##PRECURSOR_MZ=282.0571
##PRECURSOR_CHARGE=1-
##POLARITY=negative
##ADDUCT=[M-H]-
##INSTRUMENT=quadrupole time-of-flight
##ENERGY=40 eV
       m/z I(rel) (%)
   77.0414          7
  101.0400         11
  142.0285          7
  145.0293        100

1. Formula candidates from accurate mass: C16H10FNO3 (-0.3 ppm), C12H9N7S (+1.3 ppm), C14H10ClN5 (+6.7 ppm), C7H15FN5O2PS (-8.6 ppm), C8H15ClFN5OS (-9.2 ppm); 37 CHNOPSFCl formulas within 10 ppm
2. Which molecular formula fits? C16H10FNO3
3. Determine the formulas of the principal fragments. 145.0293 C9H5O2-, 142.0285 C9H4NO-, 101.0400 C8H5-
4. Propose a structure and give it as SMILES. O=C(Nc1ccccc1F)c1cc(=O)c2ccccc2o1
